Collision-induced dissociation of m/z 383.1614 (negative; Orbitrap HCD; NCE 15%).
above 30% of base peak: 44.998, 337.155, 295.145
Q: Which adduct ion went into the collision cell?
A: [M+HCOO]-
Q: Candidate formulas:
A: C11H24FN6O3P (+0.1 ppm), C20H22N2O3 (+0.5 ppm), C17H29ClF2S (-4.3 ppm), C10H23FN8O2S (-5.0 ppm); 23 CHNOPSFCl formulas within 5 ppm
Q: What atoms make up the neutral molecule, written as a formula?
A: C20H22N2O3
Q: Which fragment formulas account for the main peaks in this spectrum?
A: 337.155 C20H21N2O3-, 295.145 C18H19N2O2-
Q: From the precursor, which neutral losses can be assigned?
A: CH2O2 (formic acid from the adduct) to 337.155
Q: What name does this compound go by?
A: (2S)-1-acetyl-N-[(3-methoxy-5-methylphenyl)methyl]-2,3-dihydro-1H-indole-2-carboxamide
Q: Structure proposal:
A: COc1cc(C)cc(CNC(=O)C2Cc3ccccc3N2C(C)=O)c1
